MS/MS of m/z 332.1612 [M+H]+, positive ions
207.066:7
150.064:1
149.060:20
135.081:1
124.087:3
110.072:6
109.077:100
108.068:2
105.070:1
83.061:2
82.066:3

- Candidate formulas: C17H21N3O4 (+2.2 ppm), C15H26FN3S2 (-3.9 ppm), C14H22F5NO2 (-9.5 ppm), C15H20F3N3O2 (+9.5 ppm); 44 CHNOPSFCl formulas within 10 ppm
- Which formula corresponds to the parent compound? C17H21N3O4
- What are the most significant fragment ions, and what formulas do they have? 207.066 C11H11O4+; 149.060 C9H9O2+; 109.077 C6H9N2+
- Suggested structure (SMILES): Cc1cc(C(=O)NC(C)c2cnn(C)c2)cc(C)c1OCC(=O)O
- MS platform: Bruker timsTOF Pro 2
- CE: 40 eV
- Collision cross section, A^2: 194.3
